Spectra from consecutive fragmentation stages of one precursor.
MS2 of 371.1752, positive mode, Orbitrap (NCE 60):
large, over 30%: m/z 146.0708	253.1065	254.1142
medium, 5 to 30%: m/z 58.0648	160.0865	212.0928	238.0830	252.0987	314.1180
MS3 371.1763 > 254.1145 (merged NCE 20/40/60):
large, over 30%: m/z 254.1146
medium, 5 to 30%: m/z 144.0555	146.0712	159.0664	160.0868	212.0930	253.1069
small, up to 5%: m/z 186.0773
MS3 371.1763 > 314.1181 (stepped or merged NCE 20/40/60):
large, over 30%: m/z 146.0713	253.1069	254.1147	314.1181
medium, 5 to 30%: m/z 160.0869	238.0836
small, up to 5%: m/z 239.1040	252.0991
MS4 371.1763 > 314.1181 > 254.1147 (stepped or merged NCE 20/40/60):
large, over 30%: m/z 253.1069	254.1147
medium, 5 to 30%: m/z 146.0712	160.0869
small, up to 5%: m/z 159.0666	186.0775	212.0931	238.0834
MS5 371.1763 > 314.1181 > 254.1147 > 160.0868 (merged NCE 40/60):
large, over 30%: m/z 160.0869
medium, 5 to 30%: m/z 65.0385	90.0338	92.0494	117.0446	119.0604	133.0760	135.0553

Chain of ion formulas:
C17H23N8S+ -(C5H11NS)-> C12H12N7+
C17H23N8S+ -(C3H7N)-> C14H16N7S+ -(C2H4S)-> C12H12N7+ -(C3H2N4)-> C9H10N3+
Give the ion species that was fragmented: [M+H]+
Formula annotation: C17H22N8S
Output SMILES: CCSc1nc2ncc(-c3ccnc(N4CCN(C)CC4)n3)c(C)n2n1
